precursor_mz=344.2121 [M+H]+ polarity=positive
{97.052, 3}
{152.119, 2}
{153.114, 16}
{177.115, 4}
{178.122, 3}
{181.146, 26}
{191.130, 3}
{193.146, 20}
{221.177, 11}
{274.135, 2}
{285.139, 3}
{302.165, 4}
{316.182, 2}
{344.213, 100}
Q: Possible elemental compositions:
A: C15H29N5O2S (+1.8 ppm), C22H30ClN (-5.4 ppm), C17H27F2N3O2 (-6.7 ppm), C15H26FN5O3 (+8.3 ppm); 25 CHNOPSFCl formulas within 10 ppm
Q: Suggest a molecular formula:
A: C15H29N5O2S
Q: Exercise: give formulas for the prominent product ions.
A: 302.165 C12H24N5O2S+; 221.177 C12H21N4+; 193.146 C10H17N4+; 181.146 C9H17N4+; 153.114 C7H13N4+
Q: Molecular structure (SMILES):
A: CCn1c(N2CCC(S(=O)(=O)NC(C)C)C2)nnc1C(C)(C)C
Q: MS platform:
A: Bruker timsTOF Pro 2
Q: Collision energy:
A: 20/40/60 eV combined
Q: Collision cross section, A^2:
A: 182.0
